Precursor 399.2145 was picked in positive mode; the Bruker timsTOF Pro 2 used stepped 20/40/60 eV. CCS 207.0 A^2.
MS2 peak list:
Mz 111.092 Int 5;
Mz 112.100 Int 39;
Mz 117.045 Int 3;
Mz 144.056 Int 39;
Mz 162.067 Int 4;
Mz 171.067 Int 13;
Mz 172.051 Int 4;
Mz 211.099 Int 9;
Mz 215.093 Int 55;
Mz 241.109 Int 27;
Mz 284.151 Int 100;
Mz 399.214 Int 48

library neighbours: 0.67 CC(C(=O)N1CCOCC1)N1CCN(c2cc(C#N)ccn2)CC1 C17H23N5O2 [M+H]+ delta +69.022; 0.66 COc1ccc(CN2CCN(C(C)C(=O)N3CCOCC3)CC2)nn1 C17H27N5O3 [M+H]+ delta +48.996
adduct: [M+H]+
formula: C20H26N6O3
fragments: 284.151 C15H18N5O+; 241.109 C13H13N4O+; 215.093 C11H11N4O+; 144.056 C8H6N3+; 112.100 C6H12N2+
smiles: CC(C(=O)N1CCOCC1)N1CCN(C(=O)c2cc(-n3ccnc3)ccn2)CC1
